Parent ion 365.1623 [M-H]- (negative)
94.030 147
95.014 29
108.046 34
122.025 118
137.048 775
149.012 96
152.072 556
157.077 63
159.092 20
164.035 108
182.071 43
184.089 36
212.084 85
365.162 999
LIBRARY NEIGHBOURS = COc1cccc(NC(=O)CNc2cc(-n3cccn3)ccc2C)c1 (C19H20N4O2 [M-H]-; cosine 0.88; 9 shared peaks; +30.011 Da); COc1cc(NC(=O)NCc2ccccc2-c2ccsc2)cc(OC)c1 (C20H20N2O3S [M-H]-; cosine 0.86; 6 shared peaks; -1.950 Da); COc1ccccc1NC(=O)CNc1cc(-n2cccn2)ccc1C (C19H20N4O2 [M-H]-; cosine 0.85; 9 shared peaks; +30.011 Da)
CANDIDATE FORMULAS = C11H24FN8O3P (+0.8 ppm), C17H31FO3S2 (-0.8 ppm), C20H22N4O3 (+1.1 ppm), C12H23F5N4O3 (+1.5 ppm); 66 CHNOPSFCl formulas within 10 ppm
FORMULA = C20H22N4O3
PRECURSOR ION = C20H21N4O3-
SMILES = c1(C)ccc(-n2cccn2)cc1NCC(=O)Nc1cc(OC)cc(OC)c1
NAME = N-(3,5-dimethoxyphenyl)-2-{[2-methyl-5-(1H-pyrazol-1-yl)phenyl]amino}acetamide
INSTRUMENT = Bruker timsTOF Pro 2
COLLISION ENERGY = stepped 20/40/60 eV
CCS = 200.4
